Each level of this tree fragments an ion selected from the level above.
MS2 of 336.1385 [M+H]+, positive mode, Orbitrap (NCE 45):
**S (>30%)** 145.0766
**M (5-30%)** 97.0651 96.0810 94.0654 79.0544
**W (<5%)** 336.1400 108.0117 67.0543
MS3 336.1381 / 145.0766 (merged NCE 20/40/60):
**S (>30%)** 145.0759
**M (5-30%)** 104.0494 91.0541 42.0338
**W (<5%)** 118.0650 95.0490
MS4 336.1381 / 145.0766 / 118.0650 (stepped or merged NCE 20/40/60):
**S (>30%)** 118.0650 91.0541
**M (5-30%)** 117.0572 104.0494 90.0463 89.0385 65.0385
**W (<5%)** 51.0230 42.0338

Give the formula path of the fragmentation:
C16H22N3O3S+, minus C7H13NO3S gives C9H9N2+, minus CHN gives C8H8N+
FORMULA	C16H21N3O3S
SMILES	CS(=O)(=O)NC1CC(Cn2ccnc2-c2ccccc2)CC1O
